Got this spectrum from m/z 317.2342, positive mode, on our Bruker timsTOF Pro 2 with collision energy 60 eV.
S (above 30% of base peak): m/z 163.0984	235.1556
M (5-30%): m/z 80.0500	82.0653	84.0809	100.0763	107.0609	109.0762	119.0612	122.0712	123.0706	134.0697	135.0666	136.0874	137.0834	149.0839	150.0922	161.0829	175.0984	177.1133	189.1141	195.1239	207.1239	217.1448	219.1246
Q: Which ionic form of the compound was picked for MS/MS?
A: [M+H]+
Q: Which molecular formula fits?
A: C18H28N4O
Q: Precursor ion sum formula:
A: C18H29N4O+
Q: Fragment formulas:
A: 235.1556 C12H19N4O+; 217.1448 C12H17N4+; 163.0984 C8H11N4+; 149.0839 C7H9N4+; 82.0653 C5H8N+
Q: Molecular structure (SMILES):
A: c1nc(NC2CC2)cc(N2CCC(OC3CCCCC3)CC2)n1
